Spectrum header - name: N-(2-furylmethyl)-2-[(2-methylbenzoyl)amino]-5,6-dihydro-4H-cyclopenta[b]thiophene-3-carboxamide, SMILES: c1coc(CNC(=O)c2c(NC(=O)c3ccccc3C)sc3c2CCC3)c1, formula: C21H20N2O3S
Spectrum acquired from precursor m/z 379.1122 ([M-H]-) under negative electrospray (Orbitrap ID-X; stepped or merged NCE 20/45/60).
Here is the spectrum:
strong (>30%): 137.030 [C7H7NS-] 164.017 [C8H6NOS-] 214.086 379.112 [C21H19N2O3S-]
medium (5-30%): 41.998 [CNO-] 96.045 [C5H6NO-] 134.060 [C8H8NO-] 136.022 [C7H6NS-] 256.079 [C15H14NOS-] 281.074 [C16H13N2OS-]
